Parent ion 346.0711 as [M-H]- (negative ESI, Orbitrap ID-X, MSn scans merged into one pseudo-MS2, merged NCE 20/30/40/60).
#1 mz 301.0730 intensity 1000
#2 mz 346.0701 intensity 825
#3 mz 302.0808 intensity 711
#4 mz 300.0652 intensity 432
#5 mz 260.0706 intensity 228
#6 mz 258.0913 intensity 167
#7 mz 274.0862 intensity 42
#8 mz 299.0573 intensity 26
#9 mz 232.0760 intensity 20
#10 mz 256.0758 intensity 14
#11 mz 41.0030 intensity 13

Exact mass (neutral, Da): 347.0794. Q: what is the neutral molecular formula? C20H13NO5. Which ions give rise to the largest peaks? 302.0808 C19H12NO3-; 301.0730 C19H11NO3-; 300.0652 C19H10NO3-. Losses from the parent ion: CO2 (carbon dioxide) to 302.0808; CH2O2 (formic acid (or H2O + CO)) to 300.0652. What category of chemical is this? 1-benzopyrans. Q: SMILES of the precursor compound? C1(=O)OC2(c3ccc(O)cc3Oc3cc(O)ccc32)c2cc(N)ccc21. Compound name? 6-Aminofluorescein.
